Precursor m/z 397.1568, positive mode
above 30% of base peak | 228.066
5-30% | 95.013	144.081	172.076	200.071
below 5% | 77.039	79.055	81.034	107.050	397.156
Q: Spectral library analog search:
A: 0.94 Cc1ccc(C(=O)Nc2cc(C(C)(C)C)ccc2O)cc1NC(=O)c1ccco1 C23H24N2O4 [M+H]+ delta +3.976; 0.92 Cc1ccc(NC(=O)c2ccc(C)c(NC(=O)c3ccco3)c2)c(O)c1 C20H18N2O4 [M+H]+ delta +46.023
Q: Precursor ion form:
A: [M+H]+
Q: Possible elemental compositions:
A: C22H21FN2O4 (+2.5 ppm), C16H23F3N2O6 (-3.3 ppm), C22H24ClF3O (+6.9 ppm), C21H24F3O2P (+7.4 ppm); 137 CHNOPSFCl formulas within 10 ppm
Q: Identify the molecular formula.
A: C22H21FN2O4
Q: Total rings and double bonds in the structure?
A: 13
Q: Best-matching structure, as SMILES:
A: CCCOc1cc(F)ccc1NC(=O)c1ccc(C)c(NC(=O)c2ccco2)c1
Q: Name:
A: N-{5-[(4-fluoro-2-propoxyphenyl)carbamoyl]-2-methylphenyl}furan-2-carboxamide
Q: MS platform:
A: Bruker timsTOF Pro 2
Q: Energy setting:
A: 20/40/60 eV combined
Q: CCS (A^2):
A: 198.9
